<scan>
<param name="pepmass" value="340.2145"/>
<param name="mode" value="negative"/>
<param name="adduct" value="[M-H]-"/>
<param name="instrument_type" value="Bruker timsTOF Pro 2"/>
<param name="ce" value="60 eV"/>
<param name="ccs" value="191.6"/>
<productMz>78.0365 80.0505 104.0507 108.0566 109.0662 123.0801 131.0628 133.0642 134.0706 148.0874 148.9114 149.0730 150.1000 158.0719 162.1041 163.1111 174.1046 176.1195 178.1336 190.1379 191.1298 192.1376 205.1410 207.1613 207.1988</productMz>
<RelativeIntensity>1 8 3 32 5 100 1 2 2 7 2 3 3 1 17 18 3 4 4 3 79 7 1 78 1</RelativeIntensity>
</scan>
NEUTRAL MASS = 341.2216
PRECURSOR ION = C19H26N5O-
FRAGMENTS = 207.1613 C11H19N4-, 191.1298 C10H15N4-, 162.1041 C9H12N3-, 123.0801 C8H11O-, 108.0566 C5H6N3-
FORMULA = C19H27N5O
RDBE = 9
GROUPS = amide; pyridine; piperidine
SMILES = CC(C)c1nc(CC2CCN(C(=O)CCc3ccncc3)CC2)n[nH]1
NAME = 1-(4-{[5-(propan-2-yl)-1H-1,2,4-triazol-3-yl]methyl}piperidin-1-yl)-3-(pyridin-4-yl)propan-1-one
